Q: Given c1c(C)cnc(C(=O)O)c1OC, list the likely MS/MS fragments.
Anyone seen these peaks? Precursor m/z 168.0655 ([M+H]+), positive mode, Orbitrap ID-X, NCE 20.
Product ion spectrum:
**> 30 %** 92.0492 [C6H6N+], 122.0598 [C7H8NO+], 168.0654 [C8H10NO3+]
**5–30 %** 110.0597 [C6H8NO+], 140.0704 [C7H10NO2+], 150.0548 [C8H8NO2+]
**≤ 5 %** 138.0180 [C6H4NO3+]
